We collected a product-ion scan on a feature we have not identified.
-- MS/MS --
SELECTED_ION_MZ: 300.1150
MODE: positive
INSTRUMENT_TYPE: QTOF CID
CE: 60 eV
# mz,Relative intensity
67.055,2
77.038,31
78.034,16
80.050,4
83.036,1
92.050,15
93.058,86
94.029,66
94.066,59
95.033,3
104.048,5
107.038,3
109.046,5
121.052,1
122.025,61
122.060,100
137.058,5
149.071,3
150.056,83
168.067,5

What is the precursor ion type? [M+H]+
Theoretical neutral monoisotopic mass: 299.1070
Diagnostic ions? 109.046 = fluorobenzyl; 77.038 = phenyl
Best-fit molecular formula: C16H14FN3O2
How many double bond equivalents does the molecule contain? 11
Detected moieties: benzene ring; aryl fluoride
Structure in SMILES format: c1(C2CCC2)nc(-c2nc(-c3ccc(C)c(F)c3)no2)co1
